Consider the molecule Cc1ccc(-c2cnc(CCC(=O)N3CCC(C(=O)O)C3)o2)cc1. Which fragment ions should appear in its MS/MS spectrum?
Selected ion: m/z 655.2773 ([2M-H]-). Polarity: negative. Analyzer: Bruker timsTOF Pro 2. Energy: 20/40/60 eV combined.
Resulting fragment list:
M/Z: 114.057, 186.091, 229.097, 283.145, 327.135
I: 15, 5, 11, 6, 100
assignment: C5H8NO2-, C12H12NO-, C13H13N2O2-, C17H19N2O2-, C18H19N2O4-
Collision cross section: 244.6
